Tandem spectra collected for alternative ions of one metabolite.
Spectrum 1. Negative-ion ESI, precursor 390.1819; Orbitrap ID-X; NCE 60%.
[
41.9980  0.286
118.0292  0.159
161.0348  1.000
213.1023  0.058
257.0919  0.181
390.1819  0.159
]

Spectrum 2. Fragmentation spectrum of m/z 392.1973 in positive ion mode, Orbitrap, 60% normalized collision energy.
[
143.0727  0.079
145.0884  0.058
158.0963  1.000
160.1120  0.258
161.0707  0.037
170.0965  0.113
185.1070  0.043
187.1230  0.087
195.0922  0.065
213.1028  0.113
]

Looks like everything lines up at 391.1892 from 390.1819 as [M-H]-, 391.1900 from 392.1973 as [M+H]+ neutral.
Best-fit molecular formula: C23H25N3O3. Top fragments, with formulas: from the [M+H]+ precursor, 213.1028 C13H13N2O+, 187.1230 C12H15N2+, 170.0965 C12H12N+, 160.1120 C11H14N+, 158.0963 C11H12N+. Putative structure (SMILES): C(=O)(Nc1ccc(CC(=O)OCC)cc1)N1CCc2cn(C)c3cccc(c23)C1. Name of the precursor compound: ETHYL 2-(4-{[(1-METHYL-1,3,4,6-TETRAHYDRO-5H-AZEPINO[5,4,3-CD]INDOL-5-YL)CARBONYL]AMINO}PHENYL)ACETATE.
